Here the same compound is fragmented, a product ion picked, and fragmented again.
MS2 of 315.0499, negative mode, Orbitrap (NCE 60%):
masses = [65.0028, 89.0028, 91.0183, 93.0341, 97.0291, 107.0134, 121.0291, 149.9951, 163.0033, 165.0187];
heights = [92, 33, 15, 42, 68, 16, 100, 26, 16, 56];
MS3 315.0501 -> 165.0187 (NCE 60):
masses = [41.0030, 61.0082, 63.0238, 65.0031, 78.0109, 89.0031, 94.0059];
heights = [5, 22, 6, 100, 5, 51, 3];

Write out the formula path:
C16H11O7- -(C8H6O3)-> C8H5O4-
Adduct: [M-H]-
Formula: C16H12O7
Np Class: Shikimates and Phenylpropanoids; Flavonoids
Smiles: COc1cc(O)c2c(=O)c(O)c(-c3ccc(O)c(O)c3)oc2c1
Name: Rhamnetin
Reported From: Vellozia streptophylla, Chromolaena odorata, Vitis vinifera, Rhamnus cathartica and 23 more
